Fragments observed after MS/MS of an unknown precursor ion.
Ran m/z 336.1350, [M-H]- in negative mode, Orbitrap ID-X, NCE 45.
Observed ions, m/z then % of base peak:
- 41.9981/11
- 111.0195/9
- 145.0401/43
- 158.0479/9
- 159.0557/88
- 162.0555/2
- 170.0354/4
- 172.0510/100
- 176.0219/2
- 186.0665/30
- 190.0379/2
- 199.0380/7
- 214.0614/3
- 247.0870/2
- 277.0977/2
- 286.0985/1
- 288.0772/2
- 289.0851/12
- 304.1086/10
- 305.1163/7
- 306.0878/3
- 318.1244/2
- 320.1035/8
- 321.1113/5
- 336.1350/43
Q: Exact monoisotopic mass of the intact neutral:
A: 337.1426
Q: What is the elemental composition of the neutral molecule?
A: C19H19N3O3
Q: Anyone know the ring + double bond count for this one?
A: 12
Q: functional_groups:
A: amide, methoxy, benzene ring, pyrimidine
Q: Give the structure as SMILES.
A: COCc1cccc(C(=O)N(C)Cc2nc(=O)c3ccccc3[nH]2)c1
Q: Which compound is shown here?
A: 3-(methoxymethyl)-N-methyl-N-[(4-oxo-3,4-dihydroquinazolin-2-yl)methyl]benzamide
